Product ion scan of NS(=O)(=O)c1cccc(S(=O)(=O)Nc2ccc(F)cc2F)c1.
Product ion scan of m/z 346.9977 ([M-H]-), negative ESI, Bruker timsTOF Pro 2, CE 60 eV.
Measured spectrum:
63.9639|4% "O2S-", 78.9741|100% "HNO2S-", 79.9818|9% "H2NO2S-", 80.9696|3%, 87.0118|13% "C6HN-", 88.0203|8%, 91.0435|15%, 107.0181|32%, 108.0258|9% "C6H3FN-", 123.0122|5%, 127.0235|15%, 128.0318|51% "C6H4F2N-", 155.0046|100%, 156.0037|2%, 170.9808|4%, 183.0484|5%
Ion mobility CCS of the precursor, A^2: 166.1
